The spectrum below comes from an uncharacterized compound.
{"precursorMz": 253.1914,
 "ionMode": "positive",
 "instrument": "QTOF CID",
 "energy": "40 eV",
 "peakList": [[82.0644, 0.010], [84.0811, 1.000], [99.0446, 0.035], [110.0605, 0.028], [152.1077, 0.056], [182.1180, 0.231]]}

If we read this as [M+H]+, the neutral should be 253.1914 - 1.0073 = 252.1841 Da.
5 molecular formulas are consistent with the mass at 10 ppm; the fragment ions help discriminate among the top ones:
C7H24N8S -1.3 ppm, 91%
C14H24N2O2 +1.4 ppm, 100%
C9H25ClN6 +4.8 ppm, 17%
C7H21FN8O +7.5 ppm, 95%
Final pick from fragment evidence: C14H24N2O2, at +1.4 ppm, RDBE 4.
Fragments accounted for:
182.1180 C10H16NO2+, loss of pyrrolidine (C4H9N)
152.1077 C9H14NO+, loss of C5H11NO
99.0446 C5H7O2+, loss of C9H18N2
84.0811 C5H10N+, loss of C9H15NO2; tetrahydropyridinium (piperidine type)
Rough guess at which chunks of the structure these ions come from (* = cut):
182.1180 *C1CCCN(C(=O)C2CCOC2)C1
99.0446 *C(=O)C1CCOC1
Structure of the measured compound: 1-(oxolane-3-carbonyl)-3-(pyrrolidin-1-yl)piperidine, C14H24N2O2, O=C(C1CCOC1)N1CCCC(N2CCCC2)C1.
Stereochemical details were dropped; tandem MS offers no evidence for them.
